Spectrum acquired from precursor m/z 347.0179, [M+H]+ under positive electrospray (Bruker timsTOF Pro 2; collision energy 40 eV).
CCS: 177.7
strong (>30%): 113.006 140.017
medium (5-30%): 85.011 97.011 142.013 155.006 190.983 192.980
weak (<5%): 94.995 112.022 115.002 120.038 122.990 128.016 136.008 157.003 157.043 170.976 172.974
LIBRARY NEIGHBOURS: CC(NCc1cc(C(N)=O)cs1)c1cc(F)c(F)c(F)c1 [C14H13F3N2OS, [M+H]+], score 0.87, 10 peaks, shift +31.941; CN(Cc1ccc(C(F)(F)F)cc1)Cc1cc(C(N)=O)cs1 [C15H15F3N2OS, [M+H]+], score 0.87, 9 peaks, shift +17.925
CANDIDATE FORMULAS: C14H13Cl2FN2OS (-1.0 ppm), C10H11ClF3N2O4P (+2.7 ppm), C10H14ClF2N2O3PS (-3.8 ppm); 140 CHNOPSFCl formulas within 10 ppm
FORMULA: C14H13Cl2FN2OS
FRAGMENTS: 155.006 C8H5ClF+; 140.017 C6H6NOS+; 113.006 C5H5OS+; 97.011 C5H5S+; 85.011 C4H5S+
SMILES: CC(NCc1cc(C(N)=O)cs1)c1cc(F)c(Cl)cc1Cl
NAME: 5-({[1-(2,4-dichloro-5-fluorophenyl)ethyl]amino}methyl)thiophene-3-carboxamide
